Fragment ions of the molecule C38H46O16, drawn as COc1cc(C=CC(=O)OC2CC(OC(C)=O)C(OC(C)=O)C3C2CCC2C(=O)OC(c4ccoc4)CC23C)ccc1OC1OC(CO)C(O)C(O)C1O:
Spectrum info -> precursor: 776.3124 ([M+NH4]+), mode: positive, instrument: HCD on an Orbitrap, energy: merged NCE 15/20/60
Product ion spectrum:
89.0383	7	C7H5+
117.0334	15	C8H5O+
143.0856	6	C11H11+
145.0284	34	C9H5O2+
145.1013	4	C11H13+
149.0598	5	C9H9O2+
177.0550	100	C10H9O3+
189.0913	5	C12H13O2+
237.1280	2
283.1338	11	C18H19O3+
301.1445	4	C18H21O4+
403.1759	2	C22H27O7+
